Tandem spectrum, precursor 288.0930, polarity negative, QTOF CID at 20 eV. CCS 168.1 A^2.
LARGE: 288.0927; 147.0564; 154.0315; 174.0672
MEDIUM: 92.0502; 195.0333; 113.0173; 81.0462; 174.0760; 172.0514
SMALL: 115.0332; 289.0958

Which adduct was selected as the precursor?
[M-H]-
Molecular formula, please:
C13H15N5OS
Fragment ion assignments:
195.0333 C7H7N4OS-, 92.0502 C6H6N-
Connectivity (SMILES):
C=CCn1c(N)nnc1SCC(=O)Nc1ccccc1
What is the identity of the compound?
2-{[5-amino-4-(prop-2-en-1-yl)-4H-1,2,4-triazol-3-yl]sulfanyl}-N-phenylacetamide
